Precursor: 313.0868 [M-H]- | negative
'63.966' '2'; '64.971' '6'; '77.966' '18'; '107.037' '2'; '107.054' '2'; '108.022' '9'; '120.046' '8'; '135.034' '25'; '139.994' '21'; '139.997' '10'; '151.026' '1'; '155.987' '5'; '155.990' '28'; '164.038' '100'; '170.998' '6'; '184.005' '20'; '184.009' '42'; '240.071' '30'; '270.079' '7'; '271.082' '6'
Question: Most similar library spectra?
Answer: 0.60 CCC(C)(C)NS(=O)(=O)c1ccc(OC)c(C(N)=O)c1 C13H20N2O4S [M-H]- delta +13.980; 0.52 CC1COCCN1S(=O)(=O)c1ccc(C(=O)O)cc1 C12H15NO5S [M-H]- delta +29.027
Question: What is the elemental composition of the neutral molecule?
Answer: C13H18N2O5S
Question: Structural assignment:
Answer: COc1ccc(S(=O)(=O)NCC2CCOC2)cc1C(N)=O
Question: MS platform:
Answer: Bruker timsTOF Pro 2
Question: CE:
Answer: 40 eV
Question: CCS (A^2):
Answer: 175.2
